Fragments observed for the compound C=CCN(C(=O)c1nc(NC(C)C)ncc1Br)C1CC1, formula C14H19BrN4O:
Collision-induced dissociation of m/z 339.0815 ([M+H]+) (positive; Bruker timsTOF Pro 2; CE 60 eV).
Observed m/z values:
{"ms2": [[105.0458, 128], [106.0533, 55], [116.0380, 52], [117.9292, 36], [121.0646, 26], [129.9295, 79], [131.9454, 25], [132.0564, 43], [133.0643, 164], [144.9404, 999], [171.9514, 634], [173.9677, 89], [194.9563, 22], [199.9827, 37], [210.9756, 54]]}
